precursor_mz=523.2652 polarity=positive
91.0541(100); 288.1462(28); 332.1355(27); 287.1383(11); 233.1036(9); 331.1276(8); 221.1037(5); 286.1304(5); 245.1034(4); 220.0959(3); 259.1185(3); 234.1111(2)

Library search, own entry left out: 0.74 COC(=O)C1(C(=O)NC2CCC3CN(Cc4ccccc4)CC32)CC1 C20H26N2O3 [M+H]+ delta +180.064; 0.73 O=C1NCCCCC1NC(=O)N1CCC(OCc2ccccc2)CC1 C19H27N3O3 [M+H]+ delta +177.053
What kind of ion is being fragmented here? [M+H]+
Exact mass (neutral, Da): 522.2591
What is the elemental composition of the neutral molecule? C27H34N6O5
Report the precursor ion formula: C27H35N6O5+
Neutral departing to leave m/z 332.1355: C12H17NO
Deduced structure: COc1cc2nc(N3CCN(C(=O)OCc4ccccc4)C(C(=O)NC(C)(C)C)C3)nc(N)c2cc1OC
Which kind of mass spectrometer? Orbitrap ID-X
Which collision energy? NCE 45
